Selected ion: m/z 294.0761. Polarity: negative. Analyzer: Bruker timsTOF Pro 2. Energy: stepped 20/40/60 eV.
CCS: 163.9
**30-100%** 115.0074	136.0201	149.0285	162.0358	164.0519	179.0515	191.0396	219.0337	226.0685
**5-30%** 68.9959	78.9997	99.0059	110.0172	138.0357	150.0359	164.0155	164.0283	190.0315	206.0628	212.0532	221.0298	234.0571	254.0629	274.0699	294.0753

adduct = [M-H]-
formula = C12H13F4NO3
smiles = COc1ccc(CNC(=O)COCC(F)(F)F)cc1F
